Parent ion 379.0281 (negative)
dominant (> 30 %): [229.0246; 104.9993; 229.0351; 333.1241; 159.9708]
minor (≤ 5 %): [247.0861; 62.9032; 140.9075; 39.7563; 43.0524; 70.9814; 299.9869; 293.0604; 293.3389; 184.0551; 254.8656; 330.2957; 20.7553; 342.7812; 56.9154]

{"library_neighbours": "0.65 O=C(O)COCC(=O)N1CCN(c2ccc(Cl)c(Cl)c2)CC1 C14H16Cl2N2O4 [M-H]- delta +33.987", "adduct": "[M-H]-", "neutral_mass": "380.0364", "formula": "C14H18Cl2N2O4S", "rdbe": "6", "smiles": "C(CS(=O)(=O)CC(=O)O)N1CCN(c2ccc(Cl)cc2Cl)CC1", "instrument": "Bruker timsTOF Pro 2", "collision_energy": "20/40/60 eV combined", "ccs": "263.0"}
